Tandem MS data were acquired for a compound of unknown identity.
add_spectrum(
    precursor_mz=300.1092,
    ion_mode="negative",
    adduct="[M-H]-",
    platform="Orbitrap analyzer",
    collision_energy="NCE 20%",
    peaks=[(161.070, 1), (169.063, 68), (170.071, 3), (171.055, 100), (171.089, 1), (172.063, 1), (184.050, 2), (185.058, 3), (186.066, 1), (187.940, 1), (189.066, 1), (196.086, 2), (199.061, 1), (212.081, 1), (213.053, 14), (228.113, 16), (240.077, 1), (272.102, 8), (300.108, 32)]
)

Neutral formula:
C14H15N5O3
Canonical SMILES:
COCCNC(=O)c1nnn2c1c(=O)[nH]c1cc(C)ccc12
Which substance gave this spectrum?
N-(2-METHOXYETHYL)-7-METHYL-4-OXO-4H,5H-[1,2,3]TRIAZOLO[1,5-A]QUINOXALINE-3-CARBOXAMIDE
